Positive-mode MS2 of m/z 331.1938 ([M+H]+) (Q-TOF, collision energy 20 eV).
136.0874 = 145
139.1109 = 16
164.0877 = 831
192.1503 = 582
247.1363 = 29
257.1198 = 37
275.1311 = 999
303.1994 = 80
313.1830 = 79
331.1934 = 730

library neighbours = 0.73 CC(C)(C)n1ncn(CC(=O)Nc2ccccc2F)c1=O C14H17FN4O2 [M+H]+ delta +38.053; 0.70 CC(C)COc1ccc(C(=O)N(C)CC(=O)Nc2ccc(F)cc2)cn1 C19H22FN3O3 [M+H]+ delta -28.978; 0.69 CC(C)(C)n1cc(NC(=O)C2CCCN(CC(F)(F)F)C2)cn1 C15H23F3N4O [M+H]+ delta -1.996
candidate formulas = C10H25ClF2N8 (+2.0 ppm), C18H23FN4O (+2.8 ppm), C13H23F5N4 (+6.8 ppm), C13H26N6O2S (+8.3 ppm); 28 CHNOPSFCl formulas within 10 ppm
formula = C18H23FN4O
precursor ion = C18H24FN4O+
rdbe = 9
smiles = CC(C)(C)n1cc(NC2CCCN(c3ccccc3F)C2=O)cn1
